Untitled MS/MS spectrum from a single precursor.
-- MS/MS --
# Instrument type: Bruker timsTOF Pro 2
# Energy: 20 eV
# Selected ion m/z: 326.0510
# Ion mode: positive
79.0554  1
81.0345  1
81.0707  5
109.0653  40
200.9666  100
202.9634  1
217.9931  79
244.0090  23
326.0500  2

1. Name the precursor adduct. [M+H]+
2. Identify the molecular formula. C13H16BrN3O2
3. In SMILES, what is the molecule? CCn1cc(Br)c(C(=O)NC(C)Cc2ccco2)n1
